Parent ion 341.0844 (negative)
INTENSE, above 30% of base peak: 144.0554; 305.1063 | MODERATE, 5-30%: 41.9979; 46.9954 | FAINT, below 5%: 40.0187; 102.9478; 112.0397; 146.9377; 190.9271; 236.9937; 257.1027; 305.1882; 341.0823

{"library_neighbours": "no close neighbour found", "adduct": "[M+Cl]-", "formula": "C14H18N4O2S", "diagnostic_ions": "41.9979 = cyanate", "groups": "amide; alcohol; thioether; pyridine; pyrazole", "smiles": "CSCCC(CO)NC(=O)c1cc(-c2ccccn2)n[nH]1", "name": "N-)1-hydroxy-4-(methylsulfanyl)butan-2-yl(-3-(pyridin-2-yl)-1H-pyrazole-5-carboxamide", "instrument": "Orbitrap ID-X", "collision_energy": "NCE 15/20/60 merged"}
